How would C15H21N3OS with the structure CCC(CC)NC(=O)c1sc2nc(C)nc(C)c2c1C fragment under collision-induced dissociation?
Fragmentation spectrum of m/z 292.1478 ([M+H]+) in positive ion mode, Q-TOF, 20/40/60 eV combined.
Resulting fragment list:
94.9952 5
136.0221 5
138.0376 5
145.0767 3
164.0387 3
177.0489 25 C9H9N2S+
179.0644 23 C9H11N2S+
205.0441 12 C10H9N2OS+
222.0704 23 C10H12N3OS+
292.1496 100 C15H22N3OS+
Collision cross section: 174.3
